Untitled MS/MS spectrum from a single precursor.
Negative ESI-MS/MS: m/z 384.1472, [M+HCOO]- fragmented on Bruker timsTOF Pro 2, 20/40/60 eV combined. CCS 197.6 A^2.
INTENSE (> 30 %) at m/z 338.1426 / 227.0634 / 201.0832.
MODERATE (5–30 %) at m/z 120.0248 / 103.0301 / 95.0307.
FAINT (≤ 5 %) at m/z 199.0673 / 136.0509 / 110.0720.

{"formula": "C18H18FN5O", "smiles": "Cc1nn(C)cc1NC(=O)NC(c1cccc(F)c1)c1ccccn1"}
